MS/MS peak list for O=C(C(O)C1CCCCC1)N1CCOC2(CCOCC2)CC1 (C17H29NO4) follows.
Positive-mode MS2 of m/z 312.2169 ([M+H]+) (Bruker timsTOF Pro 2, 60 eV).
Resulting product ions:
m/z|相対強度|帰属
65.039|0.08|C5H5+
67.055|0.37|C5H7+
74.060|0.99|C3H8NO+
77.039|0.41|C6H5+
79.055|0.46|C6H7+
81.070|0.56|C6H9+
86.061|0.03|C4H8NO+
88.040|0.02|C3H6NO2+
91.055|0.24|C7H7+
93.071|0.22|C7H9+
95.086|1.00|C7H11+
100.039|0.04|C4H6NO2+
CCS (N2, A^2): 176.2
